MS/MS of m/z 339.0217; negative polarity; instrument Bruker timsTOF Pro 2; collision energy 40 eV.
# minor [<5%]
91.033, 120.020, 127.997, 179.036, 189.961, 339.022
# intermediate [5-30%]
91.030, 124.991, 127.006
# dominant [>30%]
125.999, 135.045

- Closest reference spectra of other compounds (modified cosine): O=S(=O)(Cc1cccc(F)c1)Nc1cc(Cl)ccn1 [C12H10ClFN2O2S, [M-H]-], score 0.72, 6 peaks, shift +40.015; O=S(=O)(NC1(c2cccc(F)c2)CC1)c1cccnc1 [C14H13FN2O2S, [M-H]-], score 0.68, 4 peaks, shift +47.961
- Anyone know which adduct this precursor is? [M-H]-
- What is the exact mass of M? 340.0285
- Candidate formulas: C14H13ClN2O4S (+1.5 ppm), C10H11F3N4O2S2 (+4.2 ppm), C7H9F5N4O4S (+7.4 ppm); 135 CHNOPSFCl formulas within 10 ppm
- From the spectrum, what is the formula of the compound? C14H13ClN2O4S
- What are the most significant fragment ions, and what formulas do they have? 135.045 C8H7O2-, 124.991 C5H2ClN2-, 91.030 C5H3N2-
- Best-matching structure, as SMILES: COC(=O)c1ccc(CS(=O)(=O)Nc2ncccc2Cl)cc1
- Chemical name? methyl 4-{[(3-chloropyridin-2-yl)sulfamoyl]methyl}benzoate
